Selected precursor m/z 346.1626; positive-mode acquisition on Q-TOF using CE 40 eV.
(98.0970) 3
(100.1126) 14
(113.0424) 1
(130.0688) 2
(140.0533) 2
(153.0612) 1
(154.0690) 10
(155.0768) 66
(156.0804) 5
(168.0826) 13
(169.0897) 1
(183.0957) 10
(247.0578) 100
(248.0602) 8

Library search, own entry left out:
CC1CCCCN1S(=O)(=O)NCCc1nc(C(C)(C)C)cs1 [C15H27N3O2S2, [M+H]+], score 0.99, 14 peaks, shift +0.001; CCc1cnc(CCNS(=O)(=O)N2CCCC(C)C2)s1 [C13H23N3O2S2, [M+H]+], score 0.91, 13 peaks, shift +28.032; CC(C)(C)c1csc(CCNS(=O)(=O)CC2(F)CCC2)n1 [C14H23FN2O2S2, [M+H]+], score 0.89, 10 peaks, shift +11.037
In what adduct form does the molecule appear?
[M+H]+
Neutral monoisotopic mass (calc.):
345.1545
Formula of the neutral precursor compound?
C15H27N3O2S2
Q: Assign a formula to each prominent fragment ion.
247.0578 C9H15N2O2S2+; 183.0957 C9H15N2S+; 168.0826 C9H14NS+; 155.0768 C8H13NS+; 100.1126 C6H14N+
Moieties:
sulfonamide, piperidine, thiazole
SMILES:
CC1CCCN(S(=O)(=O)NCCc2nc(C(C)(C)C)cs2)C1
